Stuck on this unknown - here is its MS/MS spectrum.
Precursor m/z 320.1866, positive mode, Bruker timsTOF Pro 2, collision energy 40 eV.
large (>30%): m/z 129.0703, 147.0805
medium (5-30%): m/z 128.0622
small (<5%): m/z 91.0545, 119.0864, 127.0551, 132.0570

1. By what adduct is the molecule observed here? [M+H]+
2. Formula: C18H25NO4
3. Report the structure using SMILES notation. CC(C)c1ccccc1C(=O)NCC(C(=O)O)C1CCOCC1
4. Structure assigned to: 2-(oxan-4-yl)-3-{[2-(propan-2-yl)phenyl]formamido}propanoic acid
